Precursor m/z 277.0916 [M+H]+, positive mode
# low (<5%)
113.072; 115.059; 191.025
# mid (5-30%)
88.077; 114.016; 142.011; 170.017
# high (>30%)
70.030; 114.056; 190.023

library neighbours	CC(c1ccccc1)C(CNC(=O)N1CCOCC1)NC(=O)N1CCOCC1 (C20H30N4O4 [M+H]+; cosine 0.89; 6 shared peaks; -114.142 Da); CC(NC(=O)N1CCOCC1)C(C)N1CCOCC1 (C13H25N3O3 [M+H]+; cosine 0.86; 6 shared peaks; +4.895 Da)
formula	C10H11F3N4O2
precursor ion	C10H12F3N4O2+
fragments	190.023 C6H3F3N3O+, 114.056 C5H8NO2+, 70.030 C3H4NO+
neutral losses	C4H9NO (morpholine) to 190.023
groups	urea; morpholine; trifluoromethyl
smiles	O=C(Nc1ccc(C(F)(F)F)nn1)N1CCOCC1
instrument	Bruker timsTOF Pro 2
collision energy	40 eV
ccs	158.5
